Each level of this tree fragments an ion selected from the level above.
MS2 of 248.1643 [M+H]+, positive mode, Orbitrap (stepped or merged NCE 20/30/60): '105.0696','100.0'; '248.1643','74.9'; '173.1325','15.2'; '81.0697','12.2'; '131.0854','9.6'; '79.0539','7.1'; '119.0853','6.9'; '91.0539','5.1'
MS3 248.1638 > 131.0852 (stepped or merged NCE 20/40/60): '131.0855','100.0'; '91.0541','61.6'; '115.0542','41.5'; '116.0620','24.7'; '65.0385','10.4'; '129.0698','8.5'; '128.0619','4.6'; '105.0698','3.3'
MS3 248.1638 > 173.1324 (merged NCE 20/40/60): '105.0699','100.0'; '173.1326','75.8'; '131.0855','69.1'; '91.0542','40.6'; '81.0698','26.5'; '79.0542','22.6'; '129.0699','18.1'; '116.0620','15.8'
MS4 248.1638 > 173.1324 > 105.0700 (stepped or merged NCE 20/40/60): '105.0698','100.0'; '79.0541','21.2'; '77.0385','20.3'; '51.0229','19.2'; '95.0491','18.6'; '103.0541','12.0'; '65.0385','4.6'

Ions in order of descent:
C15H22NO2+ -(C5H11NO2)-> C10H11+
C15H22NO2+ -(C2H5NO2)-> C13H17+ -(C5H8)-> C8H9+
1. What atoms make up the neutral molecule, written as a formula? C15H21NO2
2. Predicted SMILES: Cc1ccc(C2C(C)CCCN2CC(=O)O)cc1
